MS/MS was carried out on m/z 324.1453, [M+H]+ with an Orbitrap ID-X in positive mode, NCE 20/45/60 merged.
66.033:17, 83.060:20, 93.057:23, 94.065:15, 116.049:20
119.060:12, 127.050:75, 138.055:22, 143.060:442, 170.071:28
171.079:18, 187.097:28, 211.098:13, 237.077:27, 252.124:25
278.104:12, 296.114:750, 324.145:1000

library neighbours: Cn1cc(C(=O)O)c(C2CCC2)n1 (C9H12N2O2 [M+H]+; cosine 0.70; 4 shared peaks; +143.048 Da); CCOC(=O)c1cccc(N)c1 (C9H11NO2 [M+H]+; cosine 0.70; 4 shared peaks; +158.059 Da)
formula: C17H17N5O2
fragments: 296.114 C15H14N5O2+, 127.050 C5H7N2O2+
smiles: c1(Nc2ccccc2)cc(-n2ncc(C(=O)OCC)c2C)ncn1
